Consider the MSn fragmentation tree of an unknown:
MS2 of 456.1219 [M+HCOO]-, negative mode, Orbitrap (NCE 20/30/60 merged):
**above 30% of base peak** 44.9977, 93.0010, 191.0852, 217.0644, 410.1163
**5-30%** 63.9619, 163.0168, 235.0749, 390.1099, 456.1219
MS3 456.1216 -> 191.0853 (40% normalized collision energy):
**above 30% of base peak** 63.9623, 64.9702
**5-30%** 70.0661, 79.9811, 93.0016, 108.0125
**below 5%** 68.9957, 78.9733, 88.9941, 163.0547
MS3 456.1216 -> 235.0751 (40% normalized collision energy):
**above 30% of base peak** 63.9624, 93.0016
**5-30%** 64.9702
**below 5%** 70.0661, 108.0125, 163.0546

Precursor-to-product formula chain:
C17H22F4N3O5S- -(C10H7F4NO3)-> C7H15N2O2S-
- Which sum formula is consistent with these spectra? C16H21F4N3O3S
- Compound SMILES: CCS(=O)(=O)N1CCC(NC(=O)NCc2ccc(F)cc2C(F)(F)F)CC1
